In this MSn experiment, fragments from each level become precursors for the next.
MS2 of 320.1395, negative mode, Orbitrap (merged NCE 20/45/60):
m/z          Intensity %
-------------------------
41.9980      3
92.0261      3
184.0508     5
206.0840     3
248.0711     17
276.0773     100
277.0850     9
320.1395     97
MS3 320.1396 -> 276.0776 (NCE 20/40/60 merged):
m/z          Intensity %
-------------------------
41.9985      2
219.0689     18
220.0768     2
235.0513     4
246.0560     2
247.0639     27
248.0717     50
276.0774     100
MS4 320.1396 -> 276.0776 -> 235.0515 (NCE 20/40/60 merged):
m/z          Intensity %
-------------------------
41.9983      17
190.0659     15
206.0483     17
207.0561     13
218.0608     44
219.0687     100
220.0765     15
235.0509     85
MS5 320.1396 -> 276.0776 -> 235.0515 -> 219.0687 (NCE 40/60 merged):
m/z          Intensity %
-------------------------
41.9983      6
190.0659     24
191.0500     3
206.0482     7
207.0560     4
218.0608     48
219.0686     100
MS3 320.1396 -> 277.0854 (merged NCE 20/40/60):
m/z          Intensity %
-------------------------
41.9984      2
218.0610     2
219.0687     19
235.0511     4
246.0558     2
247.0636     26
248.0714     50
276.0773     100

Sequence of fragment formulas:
C19H18N3O2- -(C3H8)-> C16H10N3O2- -(C2H3N)-> C14H7N2O2-
C19H18N3O2- -(C3H7)-> C16H11N3O2-
1. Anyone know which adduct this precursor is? [M-H]-
2. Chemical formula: C19H19N3O2
3. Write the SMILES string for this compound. CC(C)Oc1ccc(C(=O)Nc2cccc(-c3ccn[nH]3)c2)cc1
